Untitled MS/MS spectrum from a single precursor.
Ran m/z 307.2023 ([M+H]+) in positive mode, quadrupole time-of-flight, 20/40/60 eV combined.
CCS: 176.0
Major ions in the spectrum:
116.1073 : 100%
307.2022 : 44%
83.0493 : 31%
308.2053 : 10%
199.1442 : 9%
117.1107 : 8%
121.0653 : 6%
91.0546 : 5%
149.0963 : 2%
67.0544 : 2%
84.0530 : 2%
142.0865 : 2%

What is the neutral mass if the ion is [M+H]+? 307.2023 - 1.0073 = 306.1950 Da.
Accurate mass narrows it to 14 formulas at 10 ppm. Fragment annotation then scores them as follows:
C14H27FN2O4 -1.5 ppm, 82%
C17H26N2O3 +2.2 ppm, 89%
C11H27N6O2P +5.6 ppm, 85%
With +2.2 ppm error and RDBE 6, C17H26N2O3 fits the fragments better than the alternatives.
Subformula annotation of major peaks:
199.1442 C10H19N2O2+, loss of C7H8O
121.0653 C8H9O+, loss of C9H18N2O2
116.1073 C6H14NO+, loss of C11H13NO2
91.0546 C7H7+, loss of C10H20N2O3
83.0493 C5H7O+, loss of C12H20N2O2
This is 3-methyl-1-[1-(4-methylphenoxy)propan-2-yl]-3-[(oxolan-3-yl)methyl]urea (C17H26N2O3): Cc1ccc(OCC(C)NC(=O)N(C)CC2CCOC2)cc1
